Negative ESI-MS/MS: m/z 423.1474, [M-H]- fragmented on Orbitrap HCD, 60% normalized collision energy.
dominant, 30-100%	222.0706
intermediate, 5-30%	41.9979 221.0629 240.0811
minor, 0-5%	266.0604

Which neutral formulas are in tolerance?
C22H21FN4O4 (0.0 ppm), C21H29Cl2F3O (-0.2 ppm), C23H25N2O4P (-1.2 ppm), C19H34Cl2N2S2 (+1.5 ppm), C24H25ClN2O3 (-1.6 ppm); 98 CHNOPSFCl formulas within 5 ppm
Anyone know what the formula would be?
C22H21FN4O4
Peak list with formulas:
41.9979 CNO-
What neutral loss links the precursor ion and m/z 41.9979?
C21H20FN3O3
Identify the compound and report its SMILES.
NC(=O)NCCCC(NC(=O)c1cc(-c2ccc(F)cc2)nc2ccccc12)C(=O)O
Which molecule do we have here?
EiM08-22274
